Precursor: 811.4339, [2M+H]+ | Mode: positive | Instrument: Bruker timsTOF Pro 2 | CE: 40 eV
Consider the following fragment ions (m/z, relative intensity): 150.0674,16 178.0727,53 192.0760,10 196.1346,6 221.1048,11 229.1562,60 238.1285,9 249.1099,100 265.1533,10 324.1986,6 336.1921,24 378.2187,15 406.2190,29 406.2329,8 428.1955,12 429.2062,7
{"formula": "C18H27N7O4", "smiles": "N(C)(CC(=O)N1CCC(C(=O)OCC)CC1)C(=O)C1=C(C)N(C)c2nnnn2C1"}
